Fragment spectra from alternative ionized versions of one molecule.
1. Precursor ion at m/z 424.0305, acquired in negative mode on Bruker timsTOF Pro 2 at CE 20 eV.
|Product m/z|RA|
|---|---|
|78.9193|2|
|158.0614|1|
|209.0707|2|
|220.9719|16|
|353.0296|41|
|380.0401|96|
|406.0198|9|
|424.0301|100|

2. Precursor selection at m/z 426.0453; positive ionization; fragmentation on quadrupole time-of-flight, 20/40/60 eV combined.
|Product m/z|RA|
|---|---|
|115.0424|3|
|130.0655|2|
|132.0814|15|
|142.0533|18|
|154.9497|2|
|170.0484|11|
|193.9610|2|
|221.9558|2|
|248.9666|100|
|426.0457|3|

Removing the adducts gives 425.0378 from 424.0305 as [M-H]-; 425.0380 from 426.0453 as [M+H]+.
{"formula": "C20H16BrN3O3", "fragments": "from the [M+H]+ precursor, 248.9666 C10H6BrN2O+; 170.0484 C10H6N2O+; 142.0533 C9H6N2+; 132.0814 C9H10N+; 115.0424 C8H5N+", "smiles": "O=C(O)C1Cc2ccccc2CN1C(=O)c1cnn(-c2ccc(Br)cc2)c1"}
